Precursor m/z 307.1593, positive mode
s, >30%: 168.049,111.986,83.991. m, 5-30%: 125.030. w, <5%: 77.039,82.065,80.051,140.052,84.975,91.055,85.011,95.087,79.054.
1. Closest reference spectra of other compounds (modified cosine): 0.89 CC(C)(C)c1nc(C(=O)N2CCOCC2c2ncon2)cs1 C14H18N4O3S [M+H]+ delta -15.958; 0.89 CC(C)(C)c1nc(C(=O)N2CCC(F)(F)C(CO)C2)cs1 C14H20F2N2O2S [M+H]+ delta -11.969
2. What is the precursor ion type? [M+H]+
3. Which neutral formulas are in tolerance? C15H22N4OS (+1.9 ppm), C14H27ClN2OS (-4.0 ppm), C9H22ClF3N6 (-8.6 ppm), C15H19FN4O2 (+9.2 ppm); 26 CHNOPSFCl formulas within 10 ppm
4. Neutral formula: C15H22N4OS
5. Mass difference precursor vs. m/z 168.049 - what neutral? C7H13N3
6. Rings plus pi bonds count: 7
7. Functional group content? amide; piperidine; thiazole
8. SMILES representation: CC(C)(C)c1nc(C(=O)N2CCCC(C3(C)N=N3)C2)cs1
9. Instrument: Bruker timsTOF Pro 2
10. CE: 60 eV
11. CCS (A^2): 171.6
